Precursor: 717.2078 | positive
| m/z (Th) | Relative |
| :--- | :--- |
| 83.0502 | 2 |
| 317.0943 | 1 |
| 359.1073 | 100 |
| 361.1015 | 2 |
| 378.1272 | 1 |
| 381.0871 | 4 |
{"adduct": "[2M+H]+", "neutral_mass": "358.0999", "formula": "C15H19FN2O5S", "groups": "amide, sulfonamide, benzene ring, morpholine, aryl fluoride", "smiles": "CC(=O)Nc1cc(S(=O)(=O)N2CCOCC23CCOC3)ccc1F", "instrument": "Bruker timsTOF Pro 2", "collision_energy": "20 eV", "ccs": "238.7"}
